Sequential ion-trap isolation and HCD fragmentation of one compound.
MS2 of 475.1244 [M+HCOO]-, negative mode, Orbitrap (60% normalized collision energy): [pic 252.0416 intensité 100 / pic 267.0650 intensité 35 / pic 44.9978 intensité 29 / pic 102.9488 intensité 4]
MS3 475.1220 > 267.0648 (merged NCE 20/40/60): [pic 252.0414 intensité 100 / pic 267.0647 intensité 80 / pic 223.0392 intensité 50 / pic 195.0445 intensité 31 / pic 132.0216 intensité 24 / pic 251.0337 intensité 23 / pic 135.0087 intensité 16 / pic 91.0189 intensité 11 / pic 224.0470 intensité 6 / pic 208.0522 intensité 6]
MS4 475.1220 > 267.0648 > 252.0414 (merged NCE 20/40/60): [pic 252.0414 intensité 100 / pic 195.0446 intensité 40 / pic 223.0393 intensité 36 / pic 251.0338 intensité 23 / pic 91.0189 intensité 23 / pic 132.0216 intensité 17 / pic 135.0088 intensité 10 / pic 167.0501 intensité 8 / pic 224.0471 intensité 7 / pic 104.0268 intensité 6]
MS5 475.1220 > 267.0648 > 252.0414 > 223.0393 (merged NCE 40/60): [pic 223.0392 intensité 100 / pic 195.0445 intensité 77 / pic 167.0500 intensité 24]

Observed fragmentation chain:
C23H23O11- -(C7H12O7)-> C16H11O4- -(CH3)-> C15H8O4- -(CHO)-> C14H7O3-
Provide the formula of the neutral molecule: C22H22O9. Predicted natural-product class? Shikimates and Phenylpropanoids > Isoflavonoids > Isoflavones. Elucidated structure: COc1ccc(-c2coc3cc(OC4OC(CO)C(O)C(O)C4O)ccc3c2=O)cc1. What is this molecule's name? Ononin.
